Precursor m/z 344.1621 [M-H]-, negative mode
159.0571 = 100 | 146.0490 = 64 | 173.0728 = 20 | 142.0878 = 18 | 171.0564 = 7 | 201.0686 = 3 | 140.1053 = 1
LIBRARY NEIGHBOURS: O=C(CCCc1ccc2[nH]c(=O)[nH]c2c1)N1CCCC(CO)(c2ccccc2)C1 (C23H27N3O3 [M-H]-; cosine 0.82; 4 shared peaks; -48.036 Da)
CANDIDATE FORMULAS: C18H23N3O4 (+1.5 ppm), C12H24N7O3P (+4.5 ppm), C11H20FN9O3 (+6.0 ppm); 48 CHNOPSFCl formulas within 10 ppm
FORMULA: C18H23N3O4
SMILES: CC1CC(C(=O)O)CN(C(=O)CCCc2ccc3[nH]c(=O)[nH]c3c2)C1
INSTRUMENT: Bruker timsTOF Pro 2
COLLISION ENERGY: 60 eV
CCS: 178.0
